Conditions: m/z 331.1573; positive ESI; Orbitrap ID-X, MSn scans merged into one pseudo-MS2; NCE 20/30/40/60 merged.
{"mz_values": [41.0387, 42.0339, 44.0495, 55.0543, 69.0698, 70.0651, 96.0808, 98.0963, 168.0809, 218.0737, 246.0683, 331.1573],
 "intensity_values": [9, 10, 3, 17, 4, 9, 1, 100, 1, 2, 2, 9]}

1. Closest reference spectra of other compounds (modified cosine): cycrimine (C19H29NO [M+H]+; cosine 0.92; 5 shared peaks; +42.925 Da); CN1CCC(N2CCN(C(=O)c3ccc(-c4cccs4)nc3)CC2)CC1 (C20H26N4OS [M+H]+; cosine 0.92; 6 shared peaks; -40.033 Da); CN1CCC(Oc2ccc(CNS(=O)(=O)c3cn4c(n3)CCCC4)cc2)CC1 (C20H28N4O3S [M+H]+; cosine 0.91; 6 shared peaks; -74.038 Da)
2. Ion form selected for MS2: [M+H]+
3. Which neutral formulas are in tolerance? C19H23ClN2O (+0.4 ppm), C17H27FOS2 (+3.9 ppm), C17H22N4OS (-4.3 ppm), C14H23ClF4N2 (+4.3 ppm); 24 CHNOPSFCl formulas within 5 ppm
4. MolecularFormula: C19H23ClN2O
5. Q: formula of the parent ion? C19H24ClN2O+
6. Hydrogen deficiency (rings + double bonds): 9
7. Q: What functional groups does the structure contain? ketone; tertiary amine; benzene ring; piperidine; aryl chloride
8. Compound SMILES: Cc1cc(C(=O)CN2CCCCC2)c(C)n1-c1ccc(Cl)cc1
